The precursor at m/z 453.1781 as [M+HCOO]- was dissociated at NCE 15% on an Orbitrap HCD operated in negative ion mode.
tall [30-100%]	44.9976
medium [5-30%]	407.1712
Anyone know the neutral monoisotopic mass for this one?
408.1798
Formula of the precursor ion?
C23H25N4O6-
Label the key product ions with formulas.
407.1712 C22H23N4O4-
The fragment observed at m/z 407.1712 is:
C22H23N4O4-
Neutral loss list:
CH2O2 (formic acid from the adduct) to 407.1712
Determine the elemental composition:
C22H24N4O4
IHD?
13
Elucidated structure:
COc1nn(C)cc1C(=O)NCC(=O)NCc1ccc(OCc2ccccc2)cc1
